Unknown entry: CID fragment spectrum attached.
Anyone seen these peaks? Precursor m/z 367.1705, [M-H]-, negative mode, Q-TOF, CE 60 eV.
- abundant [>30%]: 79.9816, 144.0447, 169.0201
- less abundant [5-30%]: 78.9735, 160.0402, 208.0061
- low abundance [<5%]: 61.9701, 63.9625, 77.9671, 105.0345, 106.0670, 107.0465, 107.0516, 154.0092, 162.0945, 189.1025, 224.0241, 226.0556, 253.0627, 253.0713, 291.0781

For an [M-H]- ion, the uncharged species has mass 367.1705 + 1.0073 = 368.1778 Da.
Formula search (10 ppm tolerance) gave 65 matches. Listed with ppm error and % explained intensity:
C18H28N2O4S +2.2 ppm, 96%
C13H29ClN6O2S +4.5 ppm, 78%
C12H29N6O3PS +5.0 ppm, 95%
C18H28N2O4S was retained as the molecular formula: +2.2 ppm, RDBE 6, best fragment agreement.
Which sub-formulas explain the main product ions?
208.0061 C9H6NO3S-, loss of C9H21NO
169.0201 C7H7NO2S-, loss of C11H20NO2
144.0447 C9H6NO-, loss of C9H21NO3S
79.9816 H2NO2S-, loss of C18H25NO2
78.9735 HNO2S-, loss of C18H26NO2
63.9625 O2S-, loss of C18H27N2O2
61.9701 NOS-, loss of C18H27NO3
Interpreted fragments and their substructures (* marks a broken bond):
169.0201 *c1cc(C)ccc1S(N)(=O)=O
79.9816 *S(N)(=O)=O
78.9735 *S(N)(=O)=O
Identified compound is N-(2,2-diethyl-3-methoxy-4-methylcyclobutyl)-5-methyl-2-sulfamoylbenzamide; C18H28N2O4S; CCC1(CC)C(NC(=O)c2cc(C)ccc2S(N)(=O)=O)C(C)C1OC
